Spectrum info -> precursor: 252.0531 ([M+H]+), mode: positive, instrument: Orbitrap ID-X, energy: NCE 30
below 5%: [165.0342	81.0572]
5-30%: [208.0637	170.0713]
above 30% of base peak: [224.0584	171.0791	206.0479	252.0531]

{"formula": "C11H10ClN3O2", "smiles": "Cc1cc(C)n(-c2ccc(Cl)c(C(=O)O)n2)n1"}
